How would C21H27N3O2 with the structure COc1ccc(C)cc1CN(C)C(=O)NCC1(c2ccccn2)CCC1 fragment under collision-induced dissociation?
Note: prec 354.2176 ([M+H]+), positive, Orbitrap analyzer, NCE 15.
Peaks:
strong (>30%): 166.122 189.102
medium (5-30%): 135.080 354.217
weak (<5%): 123.091 140.106
